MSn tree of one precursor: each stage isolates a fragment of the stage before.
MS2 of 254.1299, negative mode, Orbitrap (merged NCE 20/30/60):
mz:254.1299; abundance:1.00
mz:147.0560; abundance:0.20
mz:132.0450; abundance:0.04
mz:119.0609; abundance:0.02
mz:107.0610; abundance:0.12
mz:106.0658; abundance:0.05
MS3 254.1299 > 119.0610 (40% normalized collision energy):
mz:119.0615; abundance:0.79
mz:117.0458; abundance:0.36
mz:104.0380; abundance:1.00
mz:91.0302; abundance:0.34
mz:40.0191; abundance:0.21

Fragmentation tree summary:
C15H16N3O- -(C8H9NO)-> C7H7N2-
1. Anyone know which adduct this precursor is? [M-H]-
2. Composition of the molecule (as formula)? C15H17N3O
3. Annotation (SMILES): Cc1ccccc1NC(=O)Cn1ccnc1C1CC1
